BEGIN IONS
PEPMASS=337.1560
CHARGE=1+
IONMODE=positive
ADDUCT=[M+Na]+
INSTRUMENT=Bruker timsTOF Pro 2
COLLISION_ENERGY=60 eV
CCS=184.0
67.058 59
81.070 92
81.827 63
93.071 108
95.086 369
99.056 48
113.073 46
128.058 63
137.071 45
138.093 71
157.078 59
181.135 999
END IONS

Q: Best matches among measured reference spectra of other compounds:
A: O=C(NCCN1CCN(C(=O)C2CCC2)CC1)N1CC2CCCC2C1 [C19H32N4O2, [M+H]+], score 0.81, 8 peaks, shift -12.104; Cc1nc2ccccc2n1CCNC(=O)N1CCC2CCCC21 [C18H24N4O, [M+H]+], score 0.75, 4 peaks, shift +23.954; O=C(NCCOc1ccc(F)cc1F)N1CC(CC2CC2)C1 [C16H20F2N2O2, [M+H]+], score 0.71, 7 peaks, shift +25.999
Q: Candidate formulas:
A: C15H26N2O3S (+1.2 ppm), C15H24ClFN4 (-1.8 ppm), C20H23FO2 (-4.5 ppm), C13H25F3N2OS (+8.9 ppm); 33 CHNOPSFCl formulas within 10 ppm
Q: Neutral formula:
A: C15H26N2O3S
Q: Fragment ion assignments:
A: 181.135 C10H17N2O+; 95.086 C7H11+; 93.071 C7H9+
Q: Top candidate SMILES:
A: O=C(NCCS(=O)(=O)CC1CCC1)N1CC2CCCC2C1
Q: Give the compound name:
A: N-(2-cyclobutylmethanesulfonylethyl)-octahydrocyclopenta[c]pyrrole-2-carboxamide
